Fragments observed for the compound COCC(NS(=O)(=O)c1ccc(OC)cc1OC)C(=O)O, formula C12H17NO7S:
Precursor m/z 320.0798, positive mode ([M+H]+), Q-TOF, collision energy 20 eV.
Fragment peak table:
strong (>30%): 74.0618 153.0562 201.0232
medium (5-30%): 107.0484 122.0364
weak (<5%): 77.0399 105.0378 109.0683 274.0744
Ion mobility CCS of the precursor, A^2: 233.6
